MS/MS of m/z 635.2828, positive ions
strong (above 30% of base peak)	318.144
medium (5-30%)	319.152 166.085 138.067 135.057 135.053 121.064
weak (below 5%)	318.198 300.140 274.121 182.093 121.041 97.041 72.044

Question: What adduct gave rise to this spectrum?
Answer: [2M+H]+
Question: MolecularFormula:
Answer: C16H19N3O4
Question: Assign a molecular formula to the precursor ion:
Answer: C32H39N6O8+
Question: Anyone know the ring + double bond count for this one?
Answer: 9
Question: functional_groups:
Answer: amide; benzene ring; pyrazole
Question: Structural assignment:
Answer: Cc1ccc(OCC(=O)NC2COCC2Oc2cn[nH]c2)cc1
Question: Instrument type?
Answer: Bruker timsTOF Pro 2
Question: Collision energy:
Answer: 40 eV
Question: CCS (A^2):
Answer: 243.2
